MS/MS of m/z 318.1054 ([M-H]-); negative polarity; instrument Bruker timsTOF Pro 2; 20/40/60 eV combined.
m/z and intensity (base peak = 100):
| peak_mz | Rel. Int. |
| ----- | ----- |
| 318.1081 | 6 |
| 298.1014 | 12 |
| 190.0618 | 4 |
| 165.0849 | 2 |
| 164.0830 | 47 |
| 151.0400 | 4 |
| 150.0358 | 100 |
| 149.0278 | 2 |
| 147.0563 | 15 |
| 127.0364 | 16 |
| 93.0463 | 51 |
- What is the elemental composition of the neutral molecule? C16H15F2N3O2
- In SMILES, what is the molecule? O=C(Cc1c(F)cccc1F)NCCC(=O)Nc1ccncc1
- Name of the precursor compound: 3-[2-(2,6-difluorophenyl)acetamido]-N-(pyridin-4-yl)propanamide
